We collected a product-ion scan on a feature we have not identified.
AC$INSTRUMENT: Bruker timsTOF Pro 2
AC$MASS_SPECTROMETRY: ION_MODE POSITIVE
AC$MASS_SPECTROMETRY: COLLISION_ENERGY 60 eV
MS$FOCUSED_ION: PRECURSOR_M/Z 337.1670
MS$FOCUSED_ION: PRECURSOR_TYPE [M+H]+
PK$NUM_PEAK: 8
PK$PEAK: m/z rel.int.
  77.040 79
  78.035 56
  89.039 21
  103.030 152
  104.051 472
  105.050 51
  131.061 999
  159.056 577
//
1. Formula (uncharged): C19H20N4O2
2. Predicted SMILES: Cc1cccc2nc(C(=O)Nc3ccc(CC(=O)N(C)C)cc3)cn12
